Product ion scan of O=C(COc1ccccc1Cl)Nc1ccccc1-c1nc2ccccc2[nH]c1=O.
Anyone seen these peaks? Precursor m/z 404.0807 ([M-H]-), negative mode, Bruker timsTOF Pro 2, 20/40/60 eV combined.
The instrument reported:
126.0118	52
126.9962	173
132.0330	39
208.0888	59
218.0729	999
236.0835	352
276.0785	26
404.0809	672
